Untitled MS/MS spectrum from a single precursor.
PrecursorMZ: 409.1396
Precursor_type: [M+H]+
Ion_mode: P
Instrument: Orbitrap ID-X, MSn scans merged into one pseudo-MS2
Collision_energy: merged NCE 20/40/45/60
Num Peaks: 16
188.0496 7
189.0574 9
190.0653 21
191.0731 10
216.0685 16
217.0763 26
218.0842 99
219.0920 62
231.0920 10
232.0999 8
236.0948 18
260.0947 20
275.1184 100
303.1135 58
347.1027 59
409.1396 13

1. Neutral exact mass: 408.1321
2. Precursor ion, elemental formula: C22H21N2O6+
3. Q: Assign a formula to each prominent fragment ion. 347.1027 C20H15N2O4+, 303.1135 C19H15N2O2+, 275.1184 C18H15N2O+, 219.0920 C15H11N2+, 218.0842 C15H10N2+
4. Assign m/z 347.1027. C20H15N2O4+
5. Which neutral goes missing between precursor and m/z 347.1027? C2H6O2
6. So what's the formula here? C22H20N2O6
7. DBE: 14
8. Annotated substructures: lactone, alcohol, benzene ring, pyridine
9. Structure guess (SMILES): CCC1(O)C(=O)OCc2c1cc1n(c2=O)C(OCCO)c2cc3ccccc3nc2-1
